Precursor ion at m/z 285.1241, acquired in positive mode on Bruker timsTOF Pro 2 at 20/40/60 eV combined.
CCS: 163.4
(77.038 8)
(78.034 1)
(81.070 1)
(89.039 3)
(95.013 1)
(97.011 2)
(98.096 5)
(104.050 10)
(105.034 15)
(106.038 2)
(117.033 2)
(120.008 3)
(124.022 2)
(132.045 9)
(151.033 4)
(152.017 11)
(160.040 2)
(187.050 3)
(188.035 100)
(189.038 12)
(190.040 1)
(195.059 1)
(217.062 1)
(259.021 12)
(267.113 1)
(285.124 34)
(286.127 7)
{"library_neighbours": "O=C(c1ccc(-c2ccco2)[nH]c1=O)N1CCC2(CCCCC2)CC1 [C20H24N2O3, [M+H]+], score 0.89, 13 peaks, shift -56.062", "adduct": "[M+H]+", "neutral_mass": "284.1161", "formula": "C16H16N2O3", "fragments": "188.035 C10H6NO3+; 132.045 C8H6NO+; 105.034 C7H5O+; 104.050 C7H6N+; 77.038 C6H5+", "smiles": "O=C(c1ccc(-c2ccco2)[nH]c1=O)N1CC2CCC1C2"}
